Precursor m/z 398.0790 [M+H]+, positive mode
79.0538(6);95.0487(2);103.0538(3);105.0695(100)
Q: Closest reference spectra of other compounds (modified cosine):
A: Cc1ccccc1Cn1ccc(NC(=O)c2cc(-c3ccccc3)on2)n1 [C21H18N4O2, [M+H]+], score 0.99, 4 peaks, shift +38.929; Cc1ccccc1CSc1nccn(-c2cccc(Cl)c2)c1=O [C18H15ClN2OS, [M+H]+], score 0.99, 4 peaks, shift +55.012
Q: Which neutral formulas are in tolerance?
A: C21H16ClNO5 (+0.1 ppm), C20H16FN3OS2 (-0.4 ppm), C11H14ClF2N7O5 (+1.1 ppm), C23H15N3S2 (+2.5 ppm), C11H22ClFNO9P (+3.1 ppm); 100 CHNOPSFCl formulas within 5 ppm
Q: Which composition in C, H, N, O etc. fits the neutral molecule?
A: C20H16FN3OS2
Q: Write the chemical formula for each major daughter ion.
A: 105.0695 C8H9+, 79.0538 C6H7+
Q: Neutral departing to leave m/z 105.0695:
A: C12H8FN3OS2
Q: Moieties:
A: thioether; benzene ring; thiophene; pyrimidine; aryl fluoride
Q: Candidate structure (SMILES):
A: Cc1ccc(CSc2nc3cc(-c4ccc(F)cc4)sc3c(=O)n2N)cc1
Q: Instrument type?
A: Orbitrap ID-X
Q: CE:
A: 60% (normalized)
